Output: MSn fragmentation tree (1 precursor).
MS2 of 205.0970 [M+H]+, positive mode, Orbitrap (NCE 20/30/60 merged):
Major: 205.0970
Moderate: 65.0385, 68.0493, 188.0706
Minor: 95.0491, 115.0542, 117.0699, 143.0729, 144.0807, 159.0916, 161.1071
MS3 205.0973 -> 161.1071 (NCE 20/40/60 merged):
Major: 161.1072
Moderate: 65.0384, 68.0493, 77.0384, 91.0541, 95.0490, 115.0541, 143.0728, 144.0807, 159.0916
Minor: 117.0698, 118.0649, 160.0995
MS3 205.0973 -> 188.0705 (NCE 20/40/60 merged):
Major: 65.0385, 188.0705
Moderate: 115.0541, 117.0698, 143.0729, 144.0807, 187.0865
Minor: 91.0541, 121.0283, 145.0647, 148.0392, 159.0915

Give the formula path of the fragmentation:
C11H13N2O2+ -(CO2)-> C10H13N2+
C11H13N2O2+ -(H3N)-> C11H10NO2+
{"formula": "C11H12N2O2", "smiles": "O=C(O)c1ccc(NC2=NCCC2)cc1"}
